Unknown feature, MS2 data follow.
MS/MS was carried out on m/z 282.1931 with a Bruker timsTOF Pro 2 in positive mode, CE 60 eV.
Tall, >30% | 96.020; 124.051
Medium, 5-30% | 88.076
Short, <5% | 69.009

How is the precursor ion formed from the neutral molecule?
[M+H]+
Neutral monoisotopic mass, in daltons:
281.1852
State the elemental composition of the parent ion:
C13H24N5O2+
Annotate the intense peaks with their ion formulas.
124.051 C5H6N3O+, 96.020 C3H2N3O+, 88.076 C4H10NO+
Fragment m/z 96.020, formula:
C3H2N3O+
Determine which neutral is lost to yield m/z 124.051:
C8H18N2O
Which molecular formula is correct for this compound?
C13H23N5O2
Total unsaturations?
5
Functional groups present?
amide; tertiary amine; morpholine
Give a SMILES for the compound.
CCn1ncc(C(=O)NCC(C)(C)N2CCOCC2)n1
